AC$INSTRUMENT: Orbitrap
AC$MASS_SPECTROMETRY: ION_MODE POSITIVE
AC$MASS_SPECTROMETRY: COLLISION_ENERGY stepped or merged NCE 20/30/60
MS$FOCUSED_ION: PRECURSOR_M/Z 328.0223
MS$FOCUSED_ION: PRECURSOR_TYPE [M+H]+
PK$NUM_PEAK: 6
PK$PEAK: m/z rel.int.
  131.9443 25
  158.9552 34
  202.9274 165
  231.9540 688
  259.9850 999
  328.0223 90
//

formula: C11H14BrN5S
smiles: CSc1ncc(Br)c(NCCCn2ccnc2)n1
